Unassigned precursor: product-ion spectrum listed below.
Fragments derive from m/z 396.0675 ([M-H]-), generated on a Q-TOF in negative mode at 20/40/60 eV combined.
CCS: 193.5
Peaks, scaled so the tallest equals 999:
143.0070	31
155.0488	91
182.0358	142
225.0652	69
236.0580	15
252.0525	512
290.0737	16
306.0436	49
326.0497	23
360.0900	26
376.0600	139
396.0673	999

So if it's [M-H]-, the molecule itself is 396.0675 + 1.0073 = 397.0748 Da.
Elemental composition C19H13ClFN5O2 (+1.5 ppm, RDBE 15), picked from 192 formulas within 10 ppm.
Observed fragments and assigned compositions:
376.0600 C19H11ClN5O2-, loss of hydrogen fluoride (FH)
252.0525 C12H6N5O2-, loss of C7H6ClF
143.0070 C7H5ClF-, loss of C12H7N5O2
Bond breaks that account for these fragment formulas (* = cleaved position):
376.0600 *c1cccc(Cl)c1CC(=O)Nc1ccc(-n2ncc3c(=O)[nH]cnc32)cc1
252.0525 *C(=O)Nc1ccc(-n2ncc3c(=O)[nH]cnc32)cc1
143.0070 *Cc1c(F)cccc1Cl
The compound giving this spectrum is 2-(2-chloro-6-fluorophenyl)-N-(4-{4-oxo-1H,4H,5H-pyrazolo[3,4-d]pyrimidin-1-yl}phenyl)acetamide, C19H13ClFN5O2, SMILES c12cnn(-c3ccc(NC(=O)Cc4c(F)cccc4Cl)cc3)c1nc[nH]c2=O.
